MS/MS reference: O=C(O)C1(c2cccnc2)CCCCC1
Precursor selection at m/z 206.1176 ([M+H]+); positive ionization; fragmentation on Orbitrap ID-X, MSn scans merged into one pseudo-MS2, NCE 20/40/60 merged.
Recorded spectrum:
mass/charge | I | annotation
89.038 | 22 | C7H5+
93.057 | 48 | C6H7N+
106.065 | 45 | C7H8N+
117.057 | 55 | C8H7N+
118.065 | 23 | C8H8N+
120.081 | 46 | C8H10N+
130.065 | 38 | C9H8N+
132.081 | 294 | C9H10N+
146.096 | 32 | C10H12N+
160.112 | 339 | C11H14N+
161.120 | 49 | C11H15N+
206.118 | 999 | C12H16NO2+
